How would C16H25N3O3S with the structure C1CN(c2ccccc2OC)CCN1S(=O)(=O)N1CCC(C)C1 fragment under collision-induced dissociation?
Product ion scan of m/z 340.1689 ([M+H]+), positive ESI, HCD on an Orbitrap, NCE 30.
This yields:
- 56.0495 (I=2) <C3H6N+>
- 72.0807 (I=3) <C4H10N+>
- 150.0913 (I=21) <C9H12NO+>
- 191.1178 (I=100) <C11H15N2O+>
- 192.1257 (I=19) <C11H16N2O+>
- 255.0797 (I=5) <C11H15N2O3S+>
- 340.1686 (I=7) <C16H26N3O3S+>
